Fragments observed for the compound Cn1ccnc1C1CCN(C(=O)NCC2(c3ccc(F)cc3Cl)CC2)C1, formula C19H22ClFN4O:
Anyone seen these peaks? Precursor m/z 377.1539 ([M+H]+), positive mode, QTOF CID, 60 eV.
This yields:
major, > 30 %: 95.0611, 120.0687, 123.0922, 133.0766, 135.0921, 178.0979. moderate, 5–30 %: 83.0612, 96.0685, 107.0610, 109.0769, 119.0609, 121.0763, 122.0841, 143.0061, 147.0607, 148.0685.
